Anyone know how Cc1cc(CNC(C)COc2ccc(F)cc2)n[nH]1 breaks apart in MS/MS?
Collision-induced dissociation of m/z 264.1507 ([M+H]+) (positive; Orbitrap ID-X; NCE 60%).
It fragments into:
m/z = 95.0601 | intensity = 100,
m/z = 113.0708 | intensity = 13,
m/z = 58.0649 | intensity = 5,
m/z = 125.0394 | intensity = 4,
m/z = 42.0337 | intensity = 4,
m/z = 41.0385 | intensity = 3,
m/z = 65.0384 | intensity = 3
